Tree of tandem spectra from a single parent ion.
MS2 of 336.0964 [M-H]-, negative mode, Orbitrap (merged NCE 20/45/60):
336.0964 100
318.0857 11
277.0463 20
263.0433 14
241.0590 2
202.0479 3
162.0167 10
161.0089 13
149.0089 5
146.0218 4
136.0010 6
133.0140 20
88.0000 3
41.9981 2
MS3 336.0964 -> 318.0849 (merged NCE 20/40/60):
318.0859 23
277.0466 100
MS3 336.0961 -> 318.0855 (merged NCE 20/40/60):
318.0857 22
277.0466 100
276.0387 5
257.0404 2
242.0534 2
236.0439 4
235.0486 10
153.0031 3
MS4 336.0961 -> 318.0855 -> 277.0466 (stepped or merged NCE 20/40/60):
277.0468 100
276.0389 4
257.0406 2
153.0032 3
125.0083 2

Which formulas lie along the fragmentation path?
C16H13F3N3O2- -(H2O)-> C16H11F3N3O- -(C3H5)-> C13H6F3N3O-
- Assigned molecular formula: C16H14F3N3O2
- Canonical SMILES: O=C(c1cc(C(F)(F)F)c[nH]c1=O)N(Cc1ccccn1)C1CC1
